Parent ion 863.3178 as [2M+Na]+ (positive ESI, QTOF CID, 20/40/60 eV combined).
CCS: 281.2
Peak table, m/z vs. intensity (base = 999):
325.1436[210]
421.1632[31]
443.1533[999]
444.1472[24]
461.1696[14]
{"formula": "C20H25FN4O3S", "groups": "amide, sulfone, tertiary amine, benzene ring, pyrazole, aryl fluoride", "smiles": "Cc1cc(NC(=O)CN(Cc2cccc(F)c2)C2CC2)n(C2CCS(=O)(=O)C2)n1"}
